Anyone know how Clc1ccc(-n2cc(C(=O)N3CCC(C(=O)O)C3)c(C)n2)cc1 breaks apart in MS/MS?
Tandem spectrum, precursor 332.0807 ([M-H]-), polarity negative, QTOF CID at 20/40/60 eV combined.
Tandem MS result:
- 332.0824=100 = C16H15ClN3O3-
- 191.0387=98 = C10H8ClN2-
- 150.0124=27
- 234.0450=17 = C11H9ClN3O-
- 288.0924=16 = C15H15ClN3O-
- 192.0371=6
- 234.0390=6
- 288.0752=5
- 247.0644=4 = C13H12ClN2O-
